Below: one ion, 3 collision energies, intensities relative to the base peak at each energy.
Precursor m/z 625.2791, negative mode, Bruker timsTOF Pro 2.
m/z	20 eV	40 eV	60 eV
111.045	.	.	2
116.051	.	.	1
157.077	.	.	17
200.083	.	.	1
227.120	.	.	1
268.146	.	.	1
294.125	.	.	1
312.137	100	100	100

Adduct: [2M-H]-
Fragments: 312.137 C17H18N3O3-, 157.077 C10H9N2-
Formula: C17H19N3O3
Smiles: Cc1nn(-c2ccccc2)cc1C(=O)NC1CCC(C(=O)O)C1
